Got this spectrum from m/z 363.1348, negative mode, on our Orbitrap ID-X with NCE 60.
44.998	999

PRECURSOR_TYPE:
[M+HCOO]-
Possible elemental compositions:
C20H18N2O2 (-0.7 ppm), C17H22ClF3 (+1.2 ppm), C15H19ClN6 (+2.0 ppm), C13H15FN8O (+4.1 ppm); 22 CHNOPSFCl formulas within 5 ppm
What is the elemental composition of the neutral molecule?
C20H18N2O2
Proposed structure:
c1cccc2c1c1ccccc1n2CC(O)COc1ccccn1
